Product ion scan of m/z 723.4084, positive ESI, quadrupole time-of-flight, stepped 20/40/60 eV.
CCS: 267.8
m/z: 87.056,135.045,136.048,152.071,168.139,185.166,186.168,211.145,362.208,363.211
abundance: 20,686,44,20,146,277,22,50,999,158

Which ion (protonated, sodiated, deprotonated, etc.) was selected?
[2M+H]+
Predicted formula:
C19H27N3O4
Which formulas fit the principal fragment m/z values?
362.208 C19H28N3O4+, 211.145 C11H19N2O2+, 185.166 C10H21N2O+, 168.139 C10H18NO+, 135.045 C8H7O2+
Identify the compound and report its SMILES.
O=C(CC1CCCCC1)NCCNC(=O)NCc1ccc2c(c1)OCO2
